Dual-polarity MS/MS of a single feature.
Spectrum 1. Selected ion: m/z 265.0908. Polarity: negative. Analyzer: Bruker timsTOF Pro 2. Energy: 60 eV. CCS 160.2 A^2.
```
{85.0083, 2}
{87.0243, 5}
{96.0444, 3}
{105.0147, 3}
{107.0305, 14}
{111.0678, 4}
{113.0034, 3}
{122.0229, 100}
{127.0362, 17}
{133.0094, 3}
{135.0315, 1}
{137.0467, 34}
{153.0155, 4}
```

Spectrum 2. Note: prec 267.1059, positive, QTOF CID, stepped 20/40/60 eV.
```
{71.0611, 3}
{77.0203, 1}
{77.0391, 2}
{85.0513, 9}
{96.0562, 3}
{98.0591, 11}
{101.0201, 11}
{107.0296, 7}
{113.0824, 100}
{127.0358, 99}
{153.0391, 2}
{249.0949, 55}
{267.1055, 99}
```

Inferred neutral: 266.0981 from 265.0908 as [M-H]-, 266.0986 from 267.1059 as [M+H]+
{"formula": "C12H12F2N4O", "fragments": "from the [M-H]- precursor, 137.0467 C5H5N4O-, 127.0362 C7H5F2-, 122.0229 C4H2N4O-, 107.0305 C7H4F-, 87.0243 C7H3-", "smiles": "CCc1n[nH]c(NC(=O)Cc2cccc(F)c2F)n1"}
